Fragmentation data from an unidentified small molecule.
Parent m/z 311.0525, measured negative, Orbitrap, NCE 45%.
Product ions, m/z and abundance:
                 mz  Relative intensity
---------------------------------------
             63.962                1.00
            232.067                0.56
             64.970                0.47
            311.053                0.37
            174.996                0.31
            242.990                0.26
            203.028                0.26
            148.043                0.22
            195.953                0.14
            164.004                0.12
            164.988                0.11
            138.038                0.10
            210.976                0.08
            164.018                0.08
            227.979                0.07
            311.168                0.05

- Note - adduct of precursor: [M-H]-
- Neutral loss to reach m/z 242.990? C5H8
- Which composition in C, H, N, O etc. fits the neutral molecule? C13H16N2O3S2
- Structure, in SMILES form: C1CCCC1NS(=O)(=O)c1ccc2c(c1)sc(=O)n2C
- Known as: N-cyclopentyl-3-methyl-2-oxo-2,3-dihydro-1,3-benzothiazole-6-sulfonamide
